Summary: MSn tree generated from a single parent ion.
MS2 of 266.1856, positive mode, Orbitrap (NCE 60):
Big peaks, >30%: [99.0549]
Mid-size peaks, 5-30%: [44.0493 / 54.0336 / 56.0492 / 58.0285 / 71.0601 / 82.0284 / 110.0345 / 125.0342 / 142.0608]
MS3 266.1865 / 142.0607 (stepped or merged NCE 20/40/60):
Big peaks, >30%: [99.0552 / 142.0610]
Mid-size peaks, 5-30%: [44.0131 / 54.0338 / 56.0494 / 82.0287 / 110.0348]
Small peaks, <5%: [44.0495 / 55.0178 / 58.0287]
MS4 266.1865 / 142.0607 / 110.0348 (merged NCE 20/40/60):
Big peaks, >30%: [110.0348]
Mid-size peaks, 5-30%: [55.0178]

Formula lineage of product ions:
C14H24N3O2+, minus C9H16 gives C5H8N3O2+, minus CH4O gives C4H4N3O+
1. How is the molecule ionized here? [M+H]+
2. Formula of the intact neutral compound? C14H23N3O2
3. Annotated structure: CCC(NC(=O)c1cc(=O)[nH]n1C)C1CCCCC1
